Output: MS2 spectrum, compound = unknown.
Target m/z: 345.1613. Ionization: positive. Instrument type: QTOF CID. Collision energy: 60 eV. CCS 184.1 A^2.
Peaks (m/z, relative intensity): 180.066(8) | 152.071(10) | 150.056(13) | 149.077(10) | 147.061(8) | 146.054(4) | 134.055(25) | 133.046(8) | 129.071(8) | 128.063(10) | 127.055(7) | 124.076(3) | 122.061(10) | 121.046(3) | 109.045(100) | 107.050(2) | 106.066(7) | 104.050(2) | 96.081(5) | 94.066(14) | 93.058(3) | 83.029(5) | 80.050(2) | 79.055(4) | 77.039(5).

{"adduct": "[M+H]+", "formula": "C19H21FN2O3", "smiles": "O=C(c1coc(C2CCOCC2)n1)N1CCCC1c1cccc(F)c1"}
